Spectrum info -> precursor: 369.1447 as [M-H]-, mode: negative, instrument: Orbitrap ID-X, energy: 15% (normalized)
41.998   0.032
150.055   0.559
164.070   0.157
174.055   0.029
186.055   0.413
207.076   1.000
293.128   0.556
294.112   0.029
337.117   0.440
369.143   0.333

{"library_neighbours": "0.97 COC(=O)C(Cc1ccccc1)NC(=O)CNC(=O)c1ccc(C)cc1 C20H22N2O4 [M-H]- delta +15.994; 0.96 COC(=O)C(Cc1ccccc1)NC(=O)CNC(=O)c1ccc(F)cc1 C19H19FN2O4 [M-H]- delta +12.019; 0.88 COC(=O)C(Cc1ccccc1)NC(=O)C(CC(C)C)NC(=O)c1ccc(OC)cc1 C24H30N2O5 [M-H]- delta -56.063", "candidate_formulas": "C14H31N2O3PS2 (+1.6 ppm), C13H24F6N2OS (+1.7 ppm), C20H22N2O5 (-2.4 ppm); 43 CHNOPSFCl formulas within 5 ppm", "formula": "C20H22N2O5", "fragments": "337.117 C19H17N2O4-; 293.128 C18H17N2O2-; 207.076 C10H11N2O3-; 186.055 C11H8NO2-; 150.055 C8H8NO2-", "neutral_losses": "CH4O (methanol) to 337.117", "rdbe": "11", "smiles": "c1cccc(CC(NC(=O)CNC(=O)c2ccc(OC)cc2)C(=O)OC)c1"}
